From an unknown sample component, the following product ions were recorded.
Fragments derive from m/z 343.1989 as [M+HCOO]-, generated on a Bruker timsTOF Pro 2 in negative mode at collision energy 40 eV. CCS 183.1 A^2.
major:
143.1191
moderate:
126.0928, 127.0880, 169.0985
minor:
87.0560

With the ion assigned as [M+HCOO]-, the free molecule has mass 343.1989 - 44.9982 = 298.2007.
Of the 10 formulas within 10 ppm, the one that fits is C14H26N4O3 (+0.7 ppm, RDBE 4).
Sub-formulas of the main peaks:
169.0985 C8H13N2O2-, loss of C7H14N2O3
143.1191 C7H15N2O-, loss of C8H12N2O4
127.0880 C6H11N2O-, loss of C9H16N2O4
126.0928 C7H12NO-, loss of C8H15N3O4
Record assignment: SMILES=CCC(C)NC(=O)C(C)NC(=O)NCCNC(=O)C1CC1; formula=C14H26N4O3
